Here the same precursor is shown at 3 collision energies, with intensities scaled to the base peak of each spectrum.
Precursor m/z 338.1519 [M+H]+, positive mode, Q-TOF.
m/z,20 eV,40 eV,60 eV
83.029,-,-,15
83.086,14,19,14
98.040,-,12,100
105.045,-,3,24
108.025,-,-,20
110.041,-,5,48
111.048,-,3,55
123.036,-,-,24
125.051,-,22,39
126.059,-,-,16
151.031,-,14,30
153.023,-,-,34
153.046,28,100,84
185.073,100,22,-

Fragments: 185.073 C8H10FN2O2+; 153.046 C7H6FN2O+; 153.023 C7H4FNO2+; 151.031 C7H4FN2O+; 126.059 C6H7FN2+; 125.051 C6H6FN2+; 123.036 C6H4FN2+; 111.048 C6H6FN+
Formula: C16H20FN3O4
Smiles: COC(=O)Nc1cc(NC(=O)C(=O)NCC2CCCC2)ccc1F
